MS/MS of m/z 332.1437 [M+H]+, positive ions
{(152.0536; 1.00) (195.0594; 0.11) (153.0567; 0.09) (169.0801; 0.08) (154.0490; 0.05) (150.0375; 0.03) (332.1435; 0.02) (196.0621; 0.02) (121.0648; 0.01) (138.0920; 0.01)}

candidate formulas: C13H24ClF2NO4 (+0.7 ppm), C17H21N3O2S (+2.9 ppm), C8H20F2N7O3P (+9.3 ppm); 53 CHNOPSFCl formulas within 10 ppm
formula: C17H21N3O2S
fragments: 195.0594 C9H11N2OS+, 169.0801 C8H13N2S+, 152.0536 C8H10NS+
smiles: Cc1csc(C(NC(=O)NCCc2ccc(O)cc2)C2CC2)n1
instrument: Bruker timsTOF Pro 2
collision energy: 20 eV
ccs: 172.4
